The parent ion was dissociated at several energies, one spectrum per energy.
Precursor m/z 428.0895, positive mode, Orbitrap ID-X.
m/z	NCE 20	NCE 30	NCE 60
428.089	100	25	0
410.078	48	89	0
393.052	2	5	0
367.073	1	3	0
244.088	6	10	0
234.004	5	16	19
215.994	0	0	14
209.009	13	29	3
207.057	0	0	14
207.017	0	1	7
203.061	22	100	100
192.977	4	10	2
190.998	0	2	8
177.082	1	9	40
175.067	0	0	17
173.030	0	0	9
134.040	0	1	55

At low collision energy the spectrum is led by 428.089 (C21H19FN3O2S2+); at high energy, 203.061 (C11H8FN2O+) takes over.
Which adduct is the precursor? [M+H]+
Exercise: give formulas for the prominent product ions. 410.078 C21H17FN3OS2+; 234.004 C11H8NOS2+; 215.994 C11H6NS2+; 209.009 C10H9OS2+; 203.061 C11H8FN2O+; 177.082 C10H10FN2+; 175.067 C10H8FN2+
Elemental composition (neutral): C21H18FN3O2S2
SMILES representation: c1(-c2cc(C(=O)NCC(O)c3ccc(-c4cccs4)s3)n(C)n2)ccc(F)cc1
